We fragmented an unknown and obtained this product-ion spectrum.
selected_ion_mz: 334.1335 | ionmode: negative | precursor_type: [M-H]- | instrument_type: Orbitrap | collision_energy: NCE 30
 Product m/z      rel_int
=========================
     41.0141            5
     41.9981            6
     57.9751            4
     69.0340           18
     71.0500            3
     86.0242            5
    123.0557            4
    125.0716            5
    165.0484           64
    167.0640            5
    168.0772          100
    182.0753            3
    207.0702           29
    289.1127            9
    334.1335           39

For [M-H]- the neutral molecule weighs 334.1335 + 1.0073 = 335.1408.
For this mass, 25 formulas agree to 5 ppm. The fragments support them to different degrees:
C13H23FN3O4P -0.7 ppm, 95%
C14H23ClFN3O3 -1.3 ppm, 98%
C15H21N5O2S -2.4 ppm, 100%
Formula C15H21N5O2S matches the most product ion signal (-2.4 ppm, 8 rings plus double bonds).
Identify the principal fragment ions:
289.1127 C14H17N4OS-, loss of formamide (or NH3 + CO) (CH3NO)
207.0702 C9H11N4S-, loss of C6H9NO2
125.0716 C6H9N2O-, loss of C9H11N3OS
69.0340 C4H5O-, loss of C11H15N5OS
41.9981 CNO-, loss of C14H20N4OS; cyanate
Taken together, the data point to NC(=O)C1(O)CCN(c2nn3cc(C4CCCC4)nc3s2)CC1 (C15H21N5O2S).
